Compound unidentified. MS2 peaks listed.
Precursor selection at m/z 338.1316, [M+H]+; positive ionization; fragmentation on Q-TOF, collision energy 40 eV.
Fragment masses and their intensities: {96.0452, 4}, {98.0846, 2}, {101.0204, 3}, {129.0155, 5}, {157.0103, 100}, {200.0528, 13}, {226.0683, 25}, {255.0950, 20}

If [M+H]+ is correct, the neutral compound is 338.1316 - 1.0073 = 337.1243 Da.
Of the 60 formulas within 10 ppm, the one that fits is C16H17F2N3O3 (+1.6 ppm, RDBE 9).
Reading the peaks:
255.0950 C12H13F2N2O2+, loss of C4H5NO
226.0683 C11H10F2NO2+, loss of C5H8N2O
200.0528 C9H8F2NO2+, loss of C7H10N2O
157.0103 C7H3F2O2+, loss of C9H15N3O
129.0155 C6H3F2O+, loss of C10H15N3O2
The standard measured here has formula C16H17F2N3O3 and structure Cc1cc(CN2CCN(C(=O)c3c(F)ccc(O)c3F)CC2)on1.
